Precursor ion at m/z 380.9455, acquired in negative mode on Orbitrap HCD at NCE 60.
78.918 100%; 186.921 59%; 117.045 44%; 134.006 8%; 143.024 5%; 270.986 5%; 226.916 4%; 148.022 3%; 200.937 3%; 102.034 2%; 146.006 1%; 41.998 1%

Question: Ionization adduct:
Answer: [M+Cl]-
Question: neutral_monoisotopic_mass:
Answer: 345.9775
Question: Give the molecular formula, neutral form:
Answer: C15H11BrN2OS
Question: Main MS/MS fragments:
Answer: 186.921 C6H4BrS-, 143.024 C8H3N2O-, 134.006 C7H4NS-, 117.045 C7H5N2-, 78.918 Br-
Question: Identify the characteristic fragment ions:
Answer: 78.918 = bromide
Question: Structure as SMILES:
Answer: N#Cc1ccc(NC(=O)CSc2ccc(Br)cc2)cc1
Question: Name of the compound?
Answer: 2-[(4-bromophenyl)sulfanyl]-N-(4-cyanophenyl)acetamide
